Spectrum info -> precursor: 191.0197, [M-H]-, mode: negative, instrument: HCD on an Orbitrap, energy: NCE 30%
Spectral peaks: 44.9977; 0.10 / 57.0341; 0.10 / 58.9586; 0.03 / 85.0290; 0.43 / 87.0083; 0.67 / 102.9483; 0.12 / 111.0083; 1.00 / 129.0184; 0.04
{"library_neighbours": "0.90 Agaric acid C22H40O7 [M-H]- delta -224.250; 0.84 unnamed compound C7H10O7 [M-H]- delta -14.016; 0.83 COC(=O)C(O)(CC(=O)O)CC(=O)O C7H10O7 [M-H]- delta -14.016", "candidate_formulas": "C6H8O7 (-0.1 ppm), C7H7ClF2N2 (+2.1 ppm), C7H12O2S2 (-4.7 ppm)", "formula": "C6H8O7", "precursor_ion": "C6H7O7-", "fragments": "111.0083 C5H3O3-, 87.0083 C3H3O3-, 85.0290 C4H5O2-", "np_class": "Fatty acids; Fatty Acids and Conjugates", "smiles": "C(=O)(O)CC(O)(CC(=O)O)C(=O)O", "name": "citric acid", "reported_from": "Caenorhabditis elegans, Aronia melanocarpa, Vaccinium macrocarpon and 17 more"}
